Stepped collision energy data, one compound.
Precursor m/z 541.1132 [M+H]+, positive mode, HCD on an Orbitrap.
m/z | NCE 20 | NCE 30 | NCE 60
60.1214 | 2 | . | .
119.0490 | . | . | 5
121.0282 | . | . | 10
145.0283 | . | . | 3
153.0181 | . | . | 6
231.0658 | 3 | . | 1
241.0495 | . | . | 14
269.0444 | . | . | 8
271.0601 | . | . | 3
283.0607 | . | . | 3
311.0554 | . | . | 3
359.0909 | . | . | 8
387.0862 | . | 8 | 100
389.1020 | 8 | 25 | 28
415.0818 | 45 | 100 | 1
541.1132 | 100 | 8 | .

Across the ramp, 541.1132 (C30H21O10+) is the base peak at the low end and 387.0862 (C23H15O6+) at the high end.
fragments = 415.0818 C24H15O7+, 389.1020 C23H17O6+, 387.0862 C23H15O6+, 241.0495 C14H9O4+
formula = C30H20O10
name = Volkensiflavone
smiles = O=C1c2c(O)cc(O)cc2OC(c2ccc(O)cc2)C1c1c(O)cc(O)c2c(=O)cc(-c3ccc(O)cc3)oc12
reported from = Garcinia multiflora, Garcinia macrophylla, Garcinia brasiliensis, Garcinia dulcis, among others
